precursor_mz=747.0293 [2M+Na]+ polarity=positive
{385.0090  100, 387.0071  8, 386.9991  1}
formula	C16H11FN2O3S2
instrument	Bruker timsTOF Pro 2
collision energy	stepped 20/40/60 eV
ccs	247.5
